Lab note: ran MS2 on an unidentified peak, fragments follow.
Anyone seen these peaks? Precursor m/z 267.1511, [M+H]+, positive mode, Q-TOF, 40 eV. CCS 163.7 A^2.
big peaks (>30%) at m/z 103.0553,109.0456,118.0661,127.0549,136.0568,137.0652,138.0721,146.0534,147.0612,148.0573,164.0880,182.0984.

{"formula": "C14H19FN2O2", "smiles": "CC(C)NC(=O)N1CCOC(c2cccc(F)c2)C1"}
